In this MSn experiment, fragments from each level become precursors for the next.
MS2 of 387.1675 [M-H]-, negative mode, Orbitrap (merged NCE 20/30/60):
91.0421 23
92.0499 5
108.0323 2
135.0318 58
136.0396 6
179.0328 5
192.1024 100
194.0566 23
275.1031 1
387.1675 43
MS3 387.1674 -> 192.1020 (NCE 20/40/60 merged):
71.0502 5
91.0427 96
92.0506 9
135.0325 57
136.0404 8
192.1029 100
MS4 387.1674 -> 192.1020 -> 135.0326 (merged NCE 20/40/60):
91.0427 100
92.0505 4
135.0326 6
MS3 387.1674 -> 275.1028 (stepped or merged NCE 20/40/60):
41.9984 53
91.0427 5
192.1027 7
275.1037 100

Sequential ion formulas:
C19H23N4O5- -(C8H9N3O3)-> C11H14NO2- -(C4H9)-> C7H5NO2-
C19H23N4O5- -(C5H8N2O)-> C14H15N2O4-
{"formula": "C19H24N4O5", "smiles": "c1(C(=O)NCC(=O)Nc2ccc(C(=O)OCCCC)cc2)cn(C)nc1OC"}
